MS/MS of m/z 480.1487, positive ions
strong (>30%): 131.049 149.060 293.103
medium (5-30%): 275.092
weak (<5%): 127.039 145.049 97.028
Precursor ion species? [M+NH4]+
Chemical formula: C22H22O11
Which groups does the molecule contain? ester; phenol; alcohol; glycoside; benzene ring
Substance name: 1-O-Galloyl-6-O-cinnamoylglucose
Top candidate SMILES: O=C(C=Cc1ccccc1)OCC1OC(OC(=O)c2cc(O)c(O)c(O)c2)C(O)C(O)C1O
Instrument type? Orbitrap ID-X
Energy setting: NCE 20%
